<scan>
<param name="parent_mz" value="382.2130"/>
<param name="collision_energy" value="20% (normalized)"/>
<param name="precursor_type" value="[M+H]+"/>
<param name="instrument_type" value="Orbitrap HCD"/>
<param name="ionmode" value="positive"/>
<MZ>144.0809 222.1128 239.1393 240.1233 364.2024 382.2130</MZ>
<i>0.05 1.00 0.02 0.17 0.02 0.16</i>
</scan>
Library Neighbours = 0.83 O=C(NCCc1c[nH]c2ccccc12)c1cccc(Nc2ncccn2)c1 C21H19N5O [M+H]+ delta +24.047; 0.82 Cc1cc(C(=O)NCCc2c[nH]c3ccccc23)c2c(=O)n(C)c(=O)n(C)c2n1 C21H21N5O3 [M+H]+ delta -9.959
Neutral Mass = 381.2052
Formula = C22H27N3O3
Fragments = 222.1128 C12H16NO3+; 144.0809 C10H10N+
Class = Indoles
Groups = amide, methoxy, benzene ring, pyridine, indole
Smiles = COCCCn1c(C)cc(C)c(C(=O)NCCc2c[nH]c3ccccc23)c1=O
